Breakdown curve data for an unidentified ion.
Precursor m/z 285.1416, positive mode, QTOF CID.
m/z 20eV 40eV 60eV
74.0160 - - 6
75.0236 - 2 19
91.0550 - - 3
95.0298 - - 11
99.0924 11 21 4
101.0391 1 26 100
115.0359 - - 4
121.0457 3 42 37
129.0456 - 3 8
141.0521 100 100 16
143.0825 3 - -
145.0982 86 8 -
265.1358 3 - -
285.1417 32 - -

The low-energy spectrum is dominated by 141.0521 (C8H7F2+), the high-energy spectrum by 101.0391 (C8H5+).
adduct	[M+H]+
fragments	145.0982 C6H13N2O2+, 141.0521 C8H7F2+, 101.0391 C8H5+, 99.0924 C5H11N2+
formula	C14H18F2N2O2
name	2-{4-[1-(2,4-difluorophenyl)ethyl]piperazin-1-yl}acetic acid
smiles	CC(c1ccc(F)cc1F)N1CCN(CC(=O)O)CC1
